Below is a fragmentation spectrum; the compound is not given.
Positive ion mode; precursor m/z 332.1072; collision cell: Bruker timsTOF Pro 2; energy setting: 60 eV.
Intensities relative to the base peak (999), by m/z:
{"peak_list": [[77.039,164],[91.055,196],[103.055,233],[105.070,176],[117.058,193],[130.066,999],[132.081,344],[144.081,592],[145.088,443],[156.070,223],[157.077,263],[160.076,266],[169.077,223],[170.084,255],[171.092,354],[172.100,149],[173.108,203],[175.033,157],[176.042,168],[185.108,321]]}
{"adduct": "[M+H]+", "neutral_mass": "331.0991", "diagnostic_ions": "77.039 = phenyl", "formula": "C16H17N3O3S", "rdbe": "10", "smiles": "Cc1cc(C)cc(-n2ccnc2S(=O)(=O)Cc2cc(C)on2)c1"}
